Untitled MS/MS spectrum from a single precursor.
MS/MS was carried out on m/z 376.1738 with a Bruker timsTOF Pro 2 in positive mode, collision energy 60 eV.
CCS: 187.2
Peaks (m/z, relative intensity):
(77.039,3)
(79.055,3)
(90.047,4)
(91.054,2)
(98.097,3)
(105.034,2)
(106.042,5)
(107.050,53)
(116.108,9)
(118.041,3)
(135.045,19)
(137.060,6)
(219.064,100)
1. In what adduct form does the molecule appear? [M+H]+
2. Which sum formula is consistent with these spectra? C18H24F3NO4
3. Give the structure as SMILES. COc1cc(CCC(=O)N2CC(C)OCC2C)ccc1OCC(F)(F)F
